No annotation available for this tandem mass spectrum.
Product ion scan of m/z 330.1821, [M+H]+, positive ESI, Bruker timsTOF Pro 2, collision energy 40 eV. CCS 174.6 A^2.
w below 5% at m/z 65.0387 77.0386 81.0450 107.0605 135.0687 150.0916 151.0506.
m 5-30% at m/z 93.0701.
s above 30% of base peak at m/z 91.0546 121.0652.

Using [M+H]+, the arithmetic 330.1821 - 1.0073 gives 329.1748 Da for M.
We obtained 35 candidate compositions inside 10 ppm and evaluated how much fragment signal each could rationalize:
C11H23N9OS +0.6 ppm, 100%
C15H24FN3O4 -0.8 ppm, 100%
C16H28NO4P -2.3 ppm, 100%
C18H23N3O3 +2.7 ppm, 100%
C13H24ClN7O +5.3 ppm, 100%
Candidate C18H23N3O3 preferred (+2.7 ppm, RDBE 9); candidates such as C11H23N9OS achieve the same coverage only with more heteroatom kinds.
Major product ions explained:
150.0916 C9H12NO+, loss of C9H12N2O2
121.0652 C8H9O+, loss of C10H15N3O2
93.0701 C7H9+, loss of C11H15N3O3
91.0546 C7H7+, loss of C11H17N3O3; benzyl/tropylium
81.0450 C4H5N2+, loss of C14H19NO3
Fragment-to-structure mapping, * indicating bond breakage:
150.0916 *N(C)Cc1ccccc1OC
121.0652 *Cc1ccccc1OC
93.0701 *Cc1ccccc1*
91.0546 *Cc1ccccc1*
The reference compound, COc1ccccc1CN(C)C(=O)C1CCCOC1c1cn[nH]c1, has the formula C18H23N3O3.
